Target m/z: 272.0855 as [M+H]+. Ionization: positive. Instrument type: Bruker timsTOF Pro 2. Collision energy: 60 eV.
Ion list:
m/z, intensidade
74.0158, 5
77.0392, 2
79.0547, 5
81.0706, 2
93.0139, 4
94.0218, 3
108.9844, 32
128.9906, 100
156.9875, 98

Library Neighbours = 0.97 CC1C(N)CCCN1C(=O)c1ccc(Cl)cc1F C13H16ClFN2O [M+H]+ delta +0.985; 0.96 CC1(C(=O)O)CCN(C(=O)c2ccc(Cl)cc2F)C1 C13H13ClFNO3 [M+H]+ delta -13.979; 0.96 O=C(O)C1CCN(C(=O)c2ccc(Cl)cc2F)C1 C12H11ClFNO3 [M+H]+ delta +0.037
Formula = C13H15ClFNO2
Smiles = O=C(NCCC1CCCO1)c1ccc(Cl)cc1F
